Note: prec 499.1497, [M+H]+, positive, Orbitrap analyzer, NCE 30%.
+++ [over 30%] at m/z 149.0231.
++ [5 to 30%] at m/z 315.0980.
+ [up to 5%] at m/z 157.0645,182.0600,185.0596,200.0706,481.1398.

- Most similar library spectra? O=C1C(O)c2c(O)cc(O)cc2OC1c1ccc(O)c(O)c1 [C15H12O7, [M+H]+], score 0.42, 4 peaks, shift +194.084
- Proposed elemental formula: C28H22N2O7
- Elemental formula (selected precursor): C28H23N2O7+
- Fragment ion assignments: 315.0980 C16H15N2O5+, 185.0596 C12H9O2+, 149.0231 C8H5O3+
- What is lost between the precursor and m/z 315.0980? C12H8O2
- Please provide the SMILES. COc1cc(C=NNC(=O)COc2cccc3ccccc23)ccc1OC(=O)c1ccc2c(c1)OCO2
